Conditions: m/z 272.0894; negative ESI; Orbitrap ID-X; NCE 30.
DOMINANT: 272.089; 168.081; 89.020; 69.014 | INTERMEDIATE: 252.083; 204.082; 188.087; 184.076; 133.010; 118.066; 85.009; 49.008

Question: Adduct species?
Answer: [M-H]-
Question: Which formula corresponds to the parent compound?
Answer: C13H14F3NO2
Question: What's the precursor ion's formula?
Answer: C13H13F3NO2-
Question: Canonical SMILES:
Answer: O=C(O)C1CN(Cc2ccccc2)CC1C(F)(F)F
